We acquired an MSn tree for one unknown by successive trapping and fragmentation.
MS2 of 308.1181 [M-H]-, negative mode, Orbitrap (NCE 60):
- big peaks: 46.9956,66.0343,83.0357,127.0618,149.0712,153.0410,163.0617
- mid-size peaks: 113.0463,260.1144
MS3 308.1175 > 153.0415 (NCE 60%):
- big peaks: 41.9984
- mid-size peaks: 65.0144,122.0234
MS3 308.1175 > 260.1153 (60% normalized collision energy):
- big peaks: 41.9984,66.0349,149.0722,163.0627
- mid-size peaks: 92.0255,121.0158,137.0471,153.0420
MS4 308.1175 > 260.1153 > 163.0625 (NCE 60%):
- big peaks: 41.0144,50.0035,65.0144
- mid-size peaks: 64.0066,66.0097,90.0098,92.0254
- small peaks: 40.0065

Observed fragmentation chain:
C13H18N5O2S- -(C8H13NS)-> C5H5N4O2-
C13H18N5O2S- -(CH4S)-> C12H14N5O2- -(C5H7NO)-> C7H7N4O-
Q: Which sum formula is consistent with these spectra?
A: C13H19N5O2S
Q: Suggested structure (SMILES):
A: C(CC(C(=O)Nc1n[nH]c(COC)n1)n1cccc1)SC
